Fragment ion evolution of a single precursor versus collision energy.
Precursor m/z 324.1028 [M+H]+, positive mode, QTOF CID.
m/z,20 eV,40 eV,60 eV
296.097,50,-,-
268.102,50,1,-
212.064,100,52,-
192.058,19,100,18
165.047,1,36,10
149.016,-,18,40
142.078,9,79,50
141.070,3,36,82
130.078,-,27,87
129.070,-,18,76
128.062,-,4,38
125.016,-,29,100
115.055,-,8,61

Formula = C14H15ClFN5O
Smiles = O=C(Cn1cnnn1)N1CCC(F)(c2ccccc2Cl)CC1
